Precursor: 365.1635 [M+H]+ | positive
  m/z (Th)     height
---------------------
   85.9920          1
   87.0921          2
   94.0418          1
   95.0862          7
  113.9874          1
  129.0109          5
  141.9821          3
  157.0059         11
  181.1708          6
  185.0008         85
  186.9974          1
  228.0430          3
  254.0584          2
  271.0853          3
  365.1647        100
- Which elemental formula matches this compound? C19H25ClN2O3
- Can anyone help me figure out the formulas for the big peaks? 271.0853 C12H16ClN2O3+; 185.0008 C8H6ClO3+; 181.1708 C11H21N2+; 157.0059 C7H6ClO2+; 129.0109 C6H6ClO+; 95.0862 C7H11+
- Molecular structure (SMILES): COc1cc(C(=O)N2CCN(C3CC4CCC3C4)CC2)cc(Cl)c1O
- Compound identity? 4-(4-{bicyclo[2.2.1]heptan-2-yl}piperazine-1-carbonyl)-2-chloro-6-methoxyphenol
- Which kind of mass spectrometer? Bruker timsTOF Pro 2
- Which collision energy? stepped 20/40/60 eV
- Collision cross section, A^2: 194.0
